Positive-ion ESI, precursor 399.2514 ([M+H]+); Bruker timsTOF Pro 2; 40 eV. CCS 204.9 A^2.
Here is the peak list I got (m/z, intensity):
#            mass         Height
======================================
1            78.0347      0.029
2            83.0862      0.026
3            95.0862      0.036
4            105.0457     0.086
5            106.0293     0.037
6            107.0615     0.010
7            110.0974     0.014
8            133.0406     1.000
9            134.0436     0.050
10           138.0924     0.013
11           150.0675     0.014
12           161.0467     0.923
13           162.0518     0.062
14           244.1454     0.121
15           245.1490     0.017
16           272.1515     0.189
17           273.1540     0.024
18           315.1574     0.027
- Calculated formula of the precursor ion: C21H31N6O2+
- Main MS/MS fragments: 272.1515 C14H18N5O+; 161.0467 C7H5N4O+; 95.0862 C7H11+
- Provide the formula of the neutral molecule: C21H30N6O2
- IHD? 10
- Assigned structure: C=C(C)C(C)(C)C(=O)NC1CCCCCN(C(=O)c2cnc3c(c2)nnn3C)C1
- Which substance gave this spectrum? 2,2,3-trimethyl-N-(1-{3-methyl-3H-[1,2,3]triazolo[4,5-b]pyridine-6-carbonyl}azocan-3-yl)but-3-enamide
